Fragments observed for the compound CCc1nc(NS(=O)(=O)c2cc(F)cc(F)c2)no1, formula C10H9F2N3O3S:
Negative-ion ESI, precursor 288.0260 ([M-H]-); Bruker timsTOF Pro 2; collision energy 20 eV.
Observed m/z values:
strong (>30%): 176.983 [C6H3F2O2S-]
medium (5-30%): 113.021 [C6H3F2-] 216.989 288.026 [C10H8F2N3O3S-]
